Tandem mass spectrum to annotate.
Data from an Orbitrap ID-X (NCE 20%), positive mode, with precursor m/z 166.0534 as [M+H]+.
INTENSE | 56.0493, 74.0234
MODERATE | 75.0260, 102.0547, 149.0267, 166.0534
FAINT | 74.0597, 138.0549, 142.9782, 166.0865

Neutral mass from [M+H]+: 166.0534 - 1.0073 = 165.0461 Da.
A 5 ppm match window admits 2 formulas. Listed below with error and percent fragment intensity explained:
C5H11NO3S +1.0 ppm, 98%
C5H9ClFN3 -4.7 ppm, 17%
m/z 74.0234 fits C2H4NO2+ from C5H11NO3S but has no sub-formula in C5H9ClFN3.
We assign C5H11NO3S, which fits the MS/MS peaks best (+1.0 ppm; RDBE = 1).
Fragment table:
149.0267 C5H9O3S+, loss of ammonia (H3N)
102.0547 C4H8NO2+, loss of CH4OS
75.0260 C3H7S+, loss of C2H5NO3
74.0234 C2H4NO2+, loss of C3H8OS
56.0493 C3H6N+, loss of C2H6O3S
Compound: C[S+]([O-])CCC(N)C(=O)O; Formula: C5H11NO3S
Biosynthetic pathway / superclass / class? Amino acids and Peptides > Small peptides > Aminoacids
Taxa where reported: Bombyx mori
